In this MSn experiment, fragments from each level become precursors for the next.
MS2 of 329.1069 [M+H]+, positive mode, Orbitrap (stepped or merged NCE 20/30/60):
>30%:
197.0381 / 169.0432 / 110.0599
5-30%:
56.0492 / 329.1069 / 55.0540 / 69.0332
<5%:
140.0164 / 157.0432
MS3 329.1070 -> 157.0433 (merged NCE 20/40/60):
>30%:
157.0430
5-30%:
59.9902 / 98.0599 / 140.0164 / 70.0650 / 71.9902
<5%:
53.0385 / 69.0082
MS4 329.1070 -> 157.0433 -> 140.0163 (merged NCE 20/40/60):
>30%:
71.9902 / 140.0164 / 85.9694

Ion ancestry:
C16H17N4O2S+ -(C10H8N2O)-> C6H9N2OS+ -(H3N)-> C6H6NOS+
1. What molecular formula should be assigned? C16H16N4O2S
2. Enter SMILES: Cc1ccc(-c2noc(CSc3nc(=O)c(C)c(C)[nH]3)n2)cc1
